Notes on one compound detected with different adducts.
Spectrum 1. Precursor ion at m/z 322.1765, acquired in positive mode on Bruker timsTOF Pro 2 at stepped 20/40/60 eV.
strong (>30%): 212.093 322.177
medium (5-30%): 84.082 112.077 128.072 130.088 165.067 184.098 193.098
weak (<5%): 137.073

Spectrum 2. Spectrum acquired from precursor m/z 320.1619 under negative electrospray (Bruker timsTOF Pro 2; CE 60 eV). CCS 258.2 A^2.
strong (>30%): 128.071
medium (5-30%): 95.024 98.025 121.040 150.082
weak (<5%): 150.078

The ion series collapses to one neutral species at 321.1692 from 322.1765 as [M+H]+; 321.1692 from 320.1619 as [M-H]-.
1. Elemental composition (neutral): C16H23N3O4
2. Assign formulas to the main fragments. from the [M-H]- precursor, 128.071 C6H10NO2-; 121.040 C6H5N2O-; 98.025 C4H4NO2-; 95.024 C4H3N2O-
3. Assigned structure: OC(=O)C1(C)CCN(C(=O)CCc2nc(C3CCCC3)no2)C1
